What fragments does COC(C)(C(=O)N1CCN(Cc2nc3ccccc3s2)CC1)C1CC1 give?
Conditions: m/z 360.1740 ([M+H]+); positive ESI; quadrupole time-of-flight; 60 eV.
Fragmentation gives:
#m/e | int | label
67.0549 | 0.11 | C5H7+
69.0706 | 0.04 | C5H9+
71.0496 | 0.03 | C4H7O+
82.0656 | 0.04 | C5H8N+
83.0609 | 0.07 | C4H7N2+
84.0684 | 0.04 | C4H8N2+
94.0656 | 0.03 | C6H8N+
95.0495 | 0.05 | C6H7O+
97.0765 | 0.05 | C5H9N2+
98.0842 | 0.06 | C5H10N2+
99.0814 | 0.28 | C6H11O+
104.0499 | 0.15 | C7H6N+
108.0029 | 0.03 | 
121.0112 | 0.05 | 
125.0712 | 0.03 | C6H9N2O+
138.0921 | 0.03 | C8H12NO+
148.0219 | 1.00 | C8H6NS+
162.0379 | 0.05 | C9H8NS+
173.0302 | 0.03 | C10H7NS+
174.0373 | 0.07 | C10H8NS+
